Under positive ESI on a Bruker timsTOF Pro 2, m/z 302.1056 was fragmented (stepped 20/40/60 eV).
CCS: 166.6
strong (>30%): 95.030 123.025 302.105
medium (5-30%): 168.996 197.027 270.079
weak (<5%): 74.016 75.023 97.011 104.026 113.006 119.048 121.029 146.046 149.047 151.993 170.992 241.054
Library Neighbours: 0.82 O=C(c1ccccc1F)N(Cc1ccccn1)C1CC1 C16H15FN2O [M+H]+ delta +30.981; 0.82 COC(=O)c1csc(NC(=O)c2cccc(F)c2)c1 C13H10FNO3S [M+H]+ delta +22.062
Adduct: [M+H]+
Neutral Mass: 301.0975
Formula: C14H12FN5O2
Fragments: 270.079 C13H9FN5O+; 95.030 C6H4F+; 75.023 C6H3+
Neutral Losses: CH4O (methanol) to 270.079
Rdbe: 11
Smiles: c1cc(-c2nc(-c3cnc(COC)nc3N)no2)ccc1F
